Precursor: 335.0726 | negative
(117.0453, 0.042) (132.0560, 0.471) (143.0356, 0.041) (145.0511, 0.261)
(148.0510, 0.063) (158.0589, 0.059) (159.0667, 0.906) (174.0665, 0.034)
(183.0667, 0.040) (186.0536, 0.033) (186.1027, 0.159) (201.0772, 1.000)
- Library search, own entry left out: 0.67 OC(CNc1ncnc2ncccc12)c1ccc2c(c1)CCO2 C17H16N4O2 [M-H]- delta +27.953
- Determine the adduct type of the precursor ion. [M+Cl]-
- Neutral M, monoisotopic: 300.1045
- Formula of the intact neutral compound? C15H16N4OS
- Structure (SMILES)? CC(O)(CNc1ncnc2cnccc12)Cc1ccsc1
- Instrument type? Orbitrap ID-X
- Which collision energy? NCE 60%
